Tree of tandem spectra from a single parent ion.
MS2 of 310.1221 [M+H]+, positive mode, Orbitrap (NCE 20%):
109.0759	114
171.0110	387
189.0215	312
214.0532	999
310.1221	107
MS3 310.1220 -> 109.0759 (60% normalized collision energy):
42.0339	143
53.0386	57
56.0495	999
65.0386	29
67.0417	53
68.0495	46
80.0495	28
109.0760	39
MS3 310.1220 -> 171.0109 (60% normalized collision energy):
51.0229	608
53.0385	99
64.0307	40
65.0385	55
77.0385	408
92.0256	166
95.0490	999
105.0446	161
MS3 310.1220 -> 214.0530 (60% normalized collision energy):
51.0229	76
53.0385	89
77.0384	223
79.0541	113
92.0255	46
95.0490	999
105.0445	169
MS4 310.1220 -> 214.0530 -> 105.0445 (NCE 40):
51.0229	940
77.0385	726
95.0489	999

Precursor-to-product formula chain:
C14H20N3O3S+ -(C8H11NO3S)-> C6H9N2+
C14H20N3O3S+ -(C7H13N3)-> C7H7O3S+
C14H20N3O3S+ -(C5H8N2)-> C9H12NO3S+
Question: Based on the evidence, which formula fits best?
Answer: C14H19N3O3S
Question: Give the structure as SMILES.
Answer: n1(C)ncc(CN(C)S(=O)(=O)c2ccccc2OC)c1C
